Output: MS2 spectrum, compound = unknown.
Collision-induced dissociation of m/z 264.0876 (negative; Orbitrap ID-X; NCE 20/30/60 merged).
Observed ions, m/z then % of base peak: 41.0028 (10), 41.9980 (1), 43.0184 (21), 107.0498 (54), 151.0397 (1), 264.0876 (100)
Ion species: [M-H]-
What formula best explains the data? C13H15NO5
Structure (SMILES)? c1ccccc1COC(=O)N1CCOC(C(=O)O)C1
